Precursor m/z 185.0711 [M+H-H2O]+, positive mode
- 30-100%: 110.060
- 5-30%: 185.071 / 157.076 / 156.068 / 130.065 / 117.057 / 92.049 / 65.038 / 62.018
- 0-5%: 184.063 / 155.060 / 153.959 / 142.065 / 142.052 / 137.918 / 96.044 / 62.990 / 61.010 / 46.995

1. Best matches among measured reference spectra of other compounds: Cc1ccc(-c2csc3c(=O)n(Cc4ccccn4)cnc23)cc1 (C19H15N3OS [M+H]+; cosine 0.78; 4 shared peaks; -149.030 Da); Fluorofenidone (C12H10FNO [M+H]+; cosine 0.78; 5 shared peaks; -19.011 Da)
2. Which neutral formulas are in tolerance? C11H10N2O2 (+0.8 ppm), C6H13F3N2S (-3.8 ppm), C8H14ClF3 (+3.8 ppm), C8H11FN2O3 (-4.9 ppm)
3. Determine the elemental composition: C11H10N2O2
4. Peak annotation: 110.060 C6H8NO+; 92.049 C6H6N+; 65.038 C5H5+
5. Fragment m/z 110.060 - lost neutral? C5HN
6. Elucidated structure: O=C(O)c1cccn1Cc1ccccn1
7. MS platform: Orbitrap ID-X
8. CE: NCE 45
